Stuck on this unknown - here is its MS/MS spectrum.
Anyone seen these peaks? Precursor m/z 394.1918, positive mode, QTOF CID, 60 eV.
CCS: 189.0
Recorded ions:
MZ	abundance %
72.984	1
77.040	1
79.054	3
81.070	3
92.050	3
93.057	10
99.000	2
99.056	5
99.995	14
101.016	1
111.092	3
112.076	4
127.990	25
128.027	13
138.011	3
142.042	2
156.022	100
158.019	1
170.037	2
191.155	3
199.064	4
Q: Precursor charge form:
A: [M+H]+
Q: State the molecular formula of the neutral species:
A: C20H28ClN3O3
Q: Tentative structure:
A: N1(C(=O)C2CC2)CCN(C(=O)c2cc(Cl)cn2CC)CCC12CCOCC2
Q: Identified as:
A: 10-(4-chloro-1-ethyl-1H-pyrrole-2-carbonyl)-7-cyclopropanecarbonyl-3-oxa-7,10-diazaspiro[5.6]dodecane
